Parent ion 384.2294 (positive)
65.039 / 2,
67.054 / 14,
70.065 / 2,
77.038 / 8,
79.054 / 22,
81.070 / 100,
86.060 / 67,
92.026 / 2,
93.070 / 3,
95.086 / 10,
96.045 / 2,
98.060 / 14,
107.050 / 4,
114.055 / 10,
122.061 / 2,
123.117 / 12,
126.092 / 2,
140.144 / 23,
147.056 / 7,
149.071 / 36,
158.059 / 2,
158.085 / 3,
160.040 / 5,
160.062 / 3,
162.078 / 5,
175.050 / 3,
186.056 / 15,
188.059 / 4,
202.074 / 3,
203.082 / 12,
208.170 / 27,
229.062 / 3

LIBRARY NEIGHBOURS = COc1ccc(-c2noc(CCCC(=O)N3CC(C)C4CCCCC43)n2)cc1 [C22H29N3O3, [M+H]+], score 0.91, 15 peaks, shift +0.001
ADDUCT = [M+H]+
CANDIDATE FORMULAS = C14H31ClFN7O2 (+2.5 ppm), C22H29N3O3 (+3.2 ppm), C19H33N3O3S (-5.6 ppm), C12H33N9OS2 (-7.4 ppm), C19H31ClFN5 (-8.0 ppm); 46 CHNOPSFCl formulas within 10 ppm
FORMULA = C22H29N3O3
FRAGMENTS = 208.170 C13H22NO+; 149.071 C8H9N2O+; 140.144 C9H18N+; 86.060 C4H8NO+; 81.070 C6H9+
SMILES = COc1ccc(-c2noc(CCCC(=O)N3CCCC4CCCCC43)n2)cc1
NAME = 1-(decahydroquinolin-1-yl)-4-[3-(4-methoxyphenyl)-1,2,4-oxadiazol-5-yl]butan-1-one
INSTRUMENT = Bruker timsTOF Pro 2
COLLISION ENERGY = 60 eV
CCS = 197.5
